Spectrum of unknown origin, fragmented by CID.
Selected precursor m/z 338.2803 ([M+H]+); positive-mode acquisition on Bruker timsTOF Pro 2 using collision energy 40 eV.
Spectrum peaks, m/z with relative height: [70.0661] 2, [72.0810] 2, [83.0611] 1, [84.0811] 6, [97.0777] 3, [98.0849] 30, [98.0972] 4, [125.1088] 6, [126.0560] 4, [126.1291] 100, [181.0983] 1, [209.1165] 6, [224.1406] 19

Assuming [M+H]+, what neutral mass results? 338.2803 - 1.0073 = 337.2730 Da.
Elemental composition C19H35N3O2 (+0.3 ppm, RDBE 4), picked from 7 formulas within 10 ppm.
Can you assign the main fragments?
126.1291 C8H16N+, loss of C11H20N2O2
125.1088 C7H13N2+, loss of C12H23NO2
98.0972 C6H12N+, loss of C13H24N2O2
98.0849 C5H10N2+, loss of C14H26NO2
84.0811 C5H10N+, loss of C14H26N2O2; tetrahydropyridinium (piperidine type)
Give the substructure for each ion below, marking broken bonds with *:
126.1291 *C1CCN(CCC)CC1
So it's N1(C2CCN(CCC)CC2)CCN(C(=O)CC2(O)CCCC2)CC1, which fits C19H35N3O2.
